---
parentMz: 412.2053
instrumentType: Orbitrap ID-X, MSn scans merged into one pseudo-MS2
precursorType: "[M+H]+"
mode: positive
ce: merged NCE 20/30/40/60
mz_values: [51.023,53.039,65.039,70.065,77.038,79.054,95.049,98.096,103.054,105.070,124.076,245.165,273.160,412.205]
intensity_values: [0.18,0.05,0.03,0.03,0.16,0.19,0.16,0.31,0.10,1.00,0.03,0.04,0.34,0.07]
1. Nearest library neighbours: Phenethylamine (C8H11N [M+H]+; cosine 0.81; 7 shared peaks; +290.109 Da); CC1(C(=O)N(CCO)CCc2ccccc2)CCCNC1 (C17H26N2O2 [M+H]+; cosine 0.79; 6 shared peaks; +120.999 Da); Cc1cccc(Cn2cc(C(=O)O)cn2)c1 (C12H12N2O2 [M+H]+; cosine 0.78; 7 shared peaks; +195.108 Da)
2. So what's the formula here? C23H29N3O2S
3. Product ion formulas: 273.160 C16H21N2O2+, 105.070 C8H9+, 103.054 C8H7+, 98.096 C6H12N+, 95.049 C6H7O+, 79.054 C6H7+, 77.038 C6H5+, 51.023 C4H3+
4. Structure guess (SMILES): c1ccc(SC)cc1NC(=O)N1CCCC(C)(C(=O)NCc2ccc(C)cc2)C1
5. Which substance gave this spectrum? 3-METHYL-N3-[(4-METHYLPHENYL)METHYL]-N1-[3-(METHYLSULFANYL)PHENYL]PIPERIDINE-1,3-DICARBOXAMIDE
